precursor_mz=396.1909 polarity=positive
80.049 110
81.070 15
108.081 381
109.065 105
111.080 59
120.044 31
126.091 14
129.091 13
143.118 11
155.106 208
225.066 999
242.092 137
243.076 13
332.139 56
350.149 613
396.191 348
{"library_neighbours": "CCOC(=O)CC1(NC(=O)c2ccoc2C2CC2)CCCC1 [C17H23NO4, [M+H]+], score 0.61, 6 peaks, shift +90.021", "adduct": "[M+H]+", "candidate_formulas": "C12H23F2N9O4 (-1.2 ppm), C22H25N3O4 (-2.2 ppm), C18H21N9O2 (+4.6 ppm), C17H28F3N3O2S (-4.6 ppm); 39 CHNOPSFCl formulas within 5 ppm", "formula": "C22H25N3O4", "precursor_ion": "C22H26N3O4+", "fragments": "350.149 C20H20N3O3+; 225.066 C13H9N2O2+; 108.081 C7H10N+", "neutral_losses": "C2H6O (ethanol) to 350.149", "smiles": "CCOC1CC(NC(=O)c2cccc(NC(=O)c3cccnc3)c2)C12CCCO2", "instrument": "Orbitrap ID-X", "collision_energy": "15% (normalized)"}
